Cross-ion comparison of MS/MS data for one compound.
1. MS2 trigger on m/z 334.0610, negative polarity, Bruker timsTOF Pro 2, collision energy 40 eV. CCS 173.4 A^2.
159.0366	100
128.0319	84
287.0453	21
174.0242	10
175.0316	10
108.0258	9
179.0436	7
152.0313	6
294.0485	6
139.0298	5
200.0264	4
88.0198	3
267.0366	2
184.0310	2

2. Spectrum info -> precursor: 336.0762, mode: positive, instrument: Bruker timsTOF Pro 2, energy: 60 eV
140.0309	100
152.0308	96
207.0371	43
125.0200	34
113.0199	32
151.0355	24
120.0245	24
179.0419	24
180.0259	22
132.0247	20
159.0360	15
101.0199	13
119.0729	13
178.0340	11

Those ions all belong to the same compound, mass 335.0683 from 334.0610 as [M-H]-, 335.0689 from 336.0762 as [M+H]+.
Anyone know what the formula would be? C16H9F4N3O. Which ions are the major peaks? from the [M+H]+ precursor, 207.0371 C10H5F2N2O+; 179.0419 C9H5F2N2+; 140.0309 C7H4F2N+; 120.0245 C7H3FN+; 113.0199 C6H3F2+. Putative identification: 1-(2,4-difluorophenyl)-N-(2,5-difluorophenyl)-1H-pyrazole-4-carboxamide. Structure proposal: n1cc(C(=O)Nc2cc(F)ccc2F)cn1-c1ccc(F)cc1F.
